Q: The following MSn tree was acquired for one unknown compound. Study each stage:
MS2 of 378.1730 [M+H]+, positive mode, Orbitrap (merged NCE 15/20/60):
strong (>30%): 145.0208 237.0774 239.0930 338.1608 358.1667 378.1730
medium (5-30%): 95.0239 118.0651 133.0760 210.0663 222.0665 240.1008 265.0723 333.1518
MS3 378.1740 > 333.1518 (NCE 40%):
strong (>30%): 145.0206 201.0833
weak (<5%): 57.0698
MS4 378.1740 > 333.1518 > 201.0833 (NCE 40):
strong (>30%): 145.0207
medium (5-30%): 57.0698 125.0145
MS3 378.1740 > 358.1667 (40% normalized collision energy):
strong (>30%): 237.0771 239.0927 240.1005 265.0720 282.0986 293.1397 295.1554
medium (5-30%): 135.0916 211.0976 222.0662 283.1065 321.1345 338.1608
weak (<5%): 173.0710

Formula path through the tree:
C18H22F2N5O2+ -(CH3NO)-> C17H19F2N4O+ -(C8H8N2)-> C9H11F2N2O+
C18H22F2N5O2+ -(FH)-> C18H21FN5O2+
Anyone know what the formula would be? C18H21F2N5O2
Please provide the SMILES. CC(C)Cn1ncc(C(=O)Nc2ccc3c(c2)CCN3C(N)=O)c1C(F)F
